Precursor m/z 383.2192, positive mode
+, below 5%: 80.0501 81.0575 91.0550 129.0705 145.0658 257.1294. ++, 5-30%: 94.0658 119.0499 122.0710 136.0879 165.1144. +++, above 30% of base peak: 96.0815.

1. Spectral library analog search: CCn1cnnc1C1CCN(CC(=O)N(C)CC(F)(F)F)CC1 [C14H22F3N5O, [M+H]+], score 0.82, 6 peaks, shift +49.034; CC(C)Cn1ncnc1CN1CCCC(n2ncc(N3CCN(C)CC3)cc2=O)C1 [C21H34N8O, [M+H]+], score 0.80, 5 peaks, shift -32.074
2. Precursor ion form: [M+H]+
3. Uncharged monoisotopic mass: 382.2117
4. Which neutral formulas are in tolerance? C20H26N6O2 (+0.5 ppm), C15H29F3N6S (-1.9 ppm), C19H36ClFO2S (+2.8 ppm), C19H30N2O6 (+4.0 ppm); 55 CHNOPSFCl formulas within 10 ppm
5. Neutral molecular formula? C20H26N6O2
6. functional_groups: amide; tertiary amine; benzene ring; piperidine
7. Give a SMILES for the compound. O=C(CN1CCCCC1c1nc[nH]n1)NCc1cccc(C(=O)NC2CC2)c1
8. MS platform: Bruker timsTOF Pro 2
9. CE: 60 eV
10. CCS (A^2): 193.1
